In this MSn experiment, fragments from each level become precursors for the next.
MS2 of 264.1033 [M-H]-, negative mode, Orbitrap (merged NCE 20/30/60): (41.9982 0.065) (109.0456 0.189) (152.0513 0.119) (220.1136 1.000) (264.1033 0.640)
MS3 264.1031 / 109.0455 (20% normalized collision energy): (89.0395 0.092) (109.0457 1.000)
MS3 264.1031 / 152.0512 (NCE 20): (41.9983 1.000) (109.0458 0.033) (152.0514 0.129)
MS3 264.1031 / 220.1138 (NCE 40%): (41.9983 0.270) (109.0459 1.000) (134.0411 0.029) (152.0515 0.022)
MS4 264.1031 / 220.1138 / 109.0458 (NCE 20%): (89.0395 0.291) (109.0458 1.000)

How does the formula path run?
C14H15FNO3-, minus C7H9NO3 gives C7H6F-
C14H15FNO3-, minus C6H8O2 gives C8H7FNO-
C14H15FNO3-, minus CO2 gives C13H15FNO-, minus C6H9NO gives C7H6F-
What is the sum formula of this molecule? C14H16FNO3. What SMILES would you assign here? Cc1cc(C(=O)N2CCCC(C(=O)O)C2)ccc1F.
